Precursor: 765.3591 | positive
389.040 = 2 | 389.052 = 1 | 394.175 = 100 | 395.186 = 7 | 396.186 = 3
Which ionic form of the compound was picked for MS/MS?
[2M+Na]+
What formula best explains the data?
C20H25N3O4
Instrument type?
Bruker timsTOF Pro 2
Collision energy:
20 eV
Collision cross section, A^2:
291.0
